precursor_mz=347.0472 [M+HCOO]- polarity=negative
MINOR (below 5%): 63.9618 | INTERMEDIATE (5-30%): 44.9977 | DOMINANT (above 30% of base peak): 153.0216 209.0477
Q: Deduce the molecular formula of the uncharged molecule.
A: C12H15ClN2O3S
Q: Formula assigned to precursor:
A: C13H16ClN2O5S-
Q: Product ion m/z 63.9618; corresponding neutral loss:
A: C13H16ClN2O3
Q: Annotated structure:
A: CCC(=O)Nc1ccc(Cl)c(N2CCCS2(=O)=O)c1
Q: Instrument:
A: Orbitrap ID-X
Q: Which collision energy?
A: 60% (normalized)
